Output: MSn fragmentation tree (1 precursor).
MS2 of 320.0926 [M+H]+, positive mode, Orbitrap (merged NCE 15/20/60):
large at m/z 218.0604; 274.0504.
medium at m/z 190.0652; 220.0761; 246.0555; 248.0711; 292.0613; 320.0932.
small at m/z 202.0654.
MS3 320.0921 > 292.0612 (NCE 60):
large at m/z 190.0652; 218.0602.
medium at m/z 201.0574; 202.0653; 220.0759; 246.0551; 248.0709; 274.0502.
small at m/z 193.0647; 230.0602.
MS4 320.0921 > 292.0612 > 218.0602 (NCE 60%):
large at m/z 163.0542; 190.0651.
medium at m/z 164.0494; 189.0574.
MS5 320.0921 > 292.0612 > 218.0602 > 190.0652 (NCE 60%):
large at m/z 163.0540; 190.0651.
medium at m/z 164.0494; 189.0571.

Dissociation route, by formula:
C19H14NO4+ -(C2H4)-> C17H10NO4+ -(C2H2O3)-> C15H8NO+ -(CO)-> C14H8N+
formula: C19H13NO4
class: Benzenoids / Anthracenes
smiles: CCOC(=O)c1c2c3c(cccc3[nH]c1=O)C(=O)c1ccccc1-2
name: NQDI-1
